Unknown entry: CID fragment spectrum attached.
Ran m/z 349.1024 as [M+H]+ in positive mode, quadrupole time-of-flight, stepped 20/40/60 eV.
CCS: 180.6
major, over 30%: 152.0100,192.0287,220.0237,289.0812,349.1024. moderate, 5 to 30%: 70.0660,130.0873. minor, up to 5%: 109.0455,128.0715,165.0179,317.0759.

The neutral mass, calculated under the [M+H]+ assumption, is 349.1024 - 1.0073 = 348.0951 Da.
Candidates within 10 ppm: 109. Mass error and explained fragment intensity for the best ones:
C14H18F2N2O4S -1.2 ppm, 100%
C8H19F2N6O3PS +1.8 ppm, 100%
C17H17FN2O3S +2.1 ppm, 100%
NOTE: C17H17FN2O3S and C14H18F2N2O4S tie on coverage -> reporting C17H17FN2O3S (+2.1 ppm, RDBE 10)
Candidate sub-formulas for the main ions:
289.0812 C15H14FN2OS+, loss of C2H4O2
220.0237 C11H7FNOS+, loss of C6H11NO2
192.0287 C10H7FNS+, loss of C7H11NO3
130.0873 C6H12NO2+, loss of C11H6FNOS
70.0660 C4H8N+, loss of C13H10FNO3S; pyrrolinium (proline/pyrrolidine immonium)
Bond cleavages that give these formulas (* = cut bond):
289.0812 *C1CCCN1C(=O)Cc1nc(-c2ccc(F)cc2)cs1
220.0237 *C(=O)Cc1nc(-c2ccc(F)cc2)cs1
192.0287 *Cc1nc(-c2ccc(F)cc2)cs1
130.0873 *N1CCCC1C(=O)OC
Everything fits c1sc(CC(=O)N2CCCC2C(=O)OC)nc1-c1ccc(F)cc1, a C17H17FN2O3S molecule.
